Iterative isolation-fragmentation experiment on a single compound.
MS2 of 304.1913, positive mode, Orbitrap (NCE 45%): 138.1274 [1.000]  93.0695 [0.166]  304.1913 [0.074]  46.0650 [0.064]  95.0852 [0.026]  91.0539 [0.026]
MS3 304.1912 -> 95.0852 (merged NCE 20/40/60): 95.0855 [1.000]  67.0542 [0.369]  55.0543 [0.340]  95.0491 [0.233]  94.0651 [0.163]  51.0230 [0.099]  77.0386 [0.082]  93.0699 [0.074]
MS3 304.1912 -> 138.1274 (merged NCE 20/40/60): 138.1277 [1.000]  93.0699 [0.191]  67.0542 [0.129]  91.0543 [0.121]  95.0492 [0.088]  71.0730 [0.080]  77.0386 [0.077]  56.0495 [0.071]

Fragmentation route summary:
C18H26NO3+ -(C11H15NO3)-> C7H11+
C18H26NO3+ -(C9H10O3)-> C9H16N+
ADDUCT: [M]+
FORMULA: C18H26NO3+
NAME: Methylatropine
SMILES: C1(OC(=O)C(CO)c2ccccc2)CC2CCC(C1)[N+]2(C)C
